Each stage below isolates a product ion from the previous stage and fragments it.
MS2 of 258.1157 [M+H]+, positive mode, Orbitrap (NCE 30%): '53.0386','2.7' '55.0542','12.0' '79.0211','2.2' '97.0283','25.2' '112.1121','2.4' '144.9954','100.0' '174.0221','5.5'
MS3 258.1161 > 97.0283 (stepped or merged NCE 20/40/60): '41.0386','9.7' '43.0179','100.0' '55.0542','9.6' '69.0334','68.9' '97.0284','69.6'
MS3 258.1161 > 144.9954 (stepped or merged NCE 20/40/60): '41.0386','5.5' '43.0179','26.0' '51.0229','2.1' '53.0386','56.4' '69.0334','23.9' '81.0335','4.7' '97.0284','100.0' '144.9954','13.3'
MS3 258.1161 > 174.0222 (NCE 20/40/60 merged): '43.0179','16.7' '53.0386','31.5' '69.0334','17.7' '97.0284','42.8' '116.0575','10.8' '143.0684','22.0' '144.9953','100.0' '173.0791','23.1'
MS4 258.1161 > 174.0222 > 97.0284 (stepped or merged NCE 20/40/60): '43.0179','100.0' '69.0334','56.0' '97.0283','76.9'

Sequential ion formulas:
C12H20NO3S+ -(C7H15N)-> C5H5O3S+
C12H20NO3S+ -(C6H12)-> C6H8NO3S+
- Proposed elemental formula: C12H19NO3S
- Output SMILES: C1N(S(=O)(=O)c2ccc(C)o2)CC1(CC)CC
